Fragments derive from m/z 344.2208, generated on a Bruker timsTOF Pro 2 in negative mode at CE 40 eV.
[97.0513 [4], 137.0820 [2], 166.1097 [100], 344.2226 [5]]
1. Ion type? [M-H]-
2. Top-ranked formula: C17H27N7O
3. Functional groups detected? amide; piperidine; pyrazole
4. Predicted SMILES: CCC(CC)n1ncc(C(=O)N2CCCC(c3n[nH]c(N)n3)C2)c1C
